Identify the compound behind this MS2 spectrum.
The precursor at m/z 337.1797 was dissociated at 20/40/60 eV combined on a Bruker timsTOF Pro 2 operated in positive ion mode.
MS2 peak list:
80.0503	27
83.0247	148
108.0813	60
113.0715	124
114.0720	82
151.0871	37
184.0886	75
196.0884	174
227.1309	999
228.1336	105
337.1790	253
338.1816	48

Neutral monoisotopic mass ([M+H]+): 337.1797 - 1.0073 = 336.1724 Da
Got 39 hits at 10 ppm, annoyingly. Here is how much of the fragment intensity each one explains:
C13H26FN4O3P -0.7 ppm, 97%
C15H21FN6O2 +4.2 ppm, 97%
C10H22ClFN10 +6.8 ppm, 90%
C10H24N8O3S +9.6 ppm, 93%
Candidate C15H21FN6O2 preferred (+4.2 ppm, RDBE 8); candidates such as C13H26FN4O3P achieve the same coverage only with more heteroatom kinds.
Peak-by-peak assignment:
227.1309 C10H16FN4O+, loss of C5H6N2O
196.0884 C9H11FN3O+, loss of C6H11N3O
184.0886 C8H11FN3O+, loss of C7H11N3O
151.0871 C8H11N2O+, loss of C7H11FN4O
114.0720 C6H9FN+, loss of C9H13N5O2
108.0813 C7H10N+, loss of C8H12FN5O2
Spectrum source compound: Cc1nnc(N2CC(F)CC2CN(C)Cc2nc(C3CC3)no2)o1, C15H21FN6O2.
